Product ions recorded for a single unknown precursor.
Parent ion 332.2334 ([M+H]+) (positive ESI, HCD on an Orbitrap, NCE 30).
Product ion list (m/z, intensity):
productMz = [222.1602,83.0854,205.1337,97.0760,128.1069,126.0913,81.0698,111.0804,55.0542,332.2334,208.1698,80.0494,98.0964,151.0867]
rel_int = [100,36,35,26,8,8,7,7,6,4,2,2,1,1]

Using [M+H]+, the arithmetic 332.2334 - 1.0073 gives 331.2261 Da for M.
My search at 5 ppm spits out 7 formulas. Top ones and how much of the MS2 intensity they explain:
C19H29N3O2 +0.4 ppm, 100%
C12H29N9S -1.6 ppm, 32%
C9H27F2N9O2 +1.6 ppm, 43%
C16H30FN3O3 -3.0 ppm, 43%
C14H30ClN7 +3.0 ppm, 89%
The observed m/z 128.1069 matches C7H14NO+, which is contained in C19H29N3O2 and absent from C14H30ClN7.
Fragments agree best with C19H29N3O2, which has 7 rings plus double bonds and a +0.4 ppm error.
The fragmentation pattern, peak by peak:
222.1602 C12H20N3O+, loss of C7H10O
205.1337 C12H17N2O+, loss of C7H13NO
128.1069 C7H14NO+, loss of C12H16N2O
126.0913 C7H12NO+, loss of C12H18N2O
111.0804 C7H11O+, loss of C12H19N3O
97.0760 C5H9N2+, loss of C14H21NO2
83.0854 C6H11+, loss of C13H19N3O2
81.0698 C6H9+, loss of C13H21N3O2
55.0542 C4H7+, loss of C15H23N3O2
It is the C19H29N3O2 compound drawn as O=C(CC1CCCC1)NC1CCC(c2nc(CC3CC3)no2)CC1.
